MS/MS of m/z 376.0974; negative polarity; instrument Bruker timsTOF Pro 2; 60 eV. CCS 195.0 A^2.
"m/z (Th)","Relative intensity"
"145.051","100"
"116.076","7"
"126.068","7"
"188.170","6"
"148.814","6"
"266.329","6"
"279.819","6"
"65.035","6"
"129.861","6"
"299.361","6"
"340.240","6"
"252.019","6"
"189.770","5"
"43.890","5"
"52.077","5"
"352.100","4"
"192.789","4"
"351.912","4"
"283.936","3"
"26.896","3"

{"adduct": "[M-H]-", "formula": "C17H19N3O5S", "fragments": "352.100 C15H18N3O5S-", "smiles": "c1(CNC(=O)C2(S(C)(=O)=O)CCC2)cccc(-n2ccc(C(=O)O)n2)c1"}
